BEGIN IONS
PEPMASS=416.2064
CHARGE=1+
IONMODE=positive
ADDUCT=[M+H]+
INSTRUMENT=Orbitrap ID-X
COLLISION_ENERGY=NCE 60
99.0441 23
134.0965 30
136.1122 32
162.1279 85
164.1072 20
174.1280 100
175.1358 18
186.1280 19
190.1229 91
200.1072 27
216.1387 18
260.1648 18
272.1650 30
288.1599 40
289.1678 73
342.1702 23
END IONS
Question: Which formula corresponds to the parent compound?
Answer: C23H29NO6
Question: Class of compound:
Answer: Azepanes
Question: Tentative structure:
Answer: COC1=C(C)C(=O)OC12C(=O)C(C)=C1CCCCN3C(C4CC(C)C(=O)O4)CCC132
Question: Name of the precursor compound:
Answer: Protostemotinine
